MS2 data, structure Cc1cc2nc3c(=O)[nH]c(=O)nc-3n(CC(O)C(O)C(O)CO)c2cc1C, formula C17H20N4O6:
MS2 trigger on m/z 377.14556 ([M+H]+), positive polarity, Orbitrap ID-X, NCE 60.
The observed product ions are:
[172.08688,1000]
[216.07675,418]
[198.06613,261]
[69.03340,256]
[57.03346,187]
[243.08742,183]
[43.01787,164]
[45.03352,100]
[145.07605,99]
[61.02834,91]
[53.03856,73]
[200.08179,71]
[170.07126,63]
[71.04907,48]
[81.03344,42]
[75.04397,35]
[73.02833,32]
[190.09726,25]
[41.03862,20]
